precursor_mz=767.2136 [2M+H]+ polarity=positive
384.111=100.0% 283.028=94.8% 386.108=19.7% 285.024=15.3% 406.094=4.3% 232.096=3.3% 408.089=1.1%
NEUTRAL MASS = 383.1037
FORMULA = C20H18ClN3O3
PRECURSOR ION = C40H37Cl2N6O6+
SMILES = O=C(c1ccccc1-c1nc(-c2cccc(Cl)c2)no1)N1CCCC(O)C1
INSTRUMENT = Bruker timsTOF Pro 2
COLLISION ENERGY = stepped 20/40/60 eV
CCS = 260.4
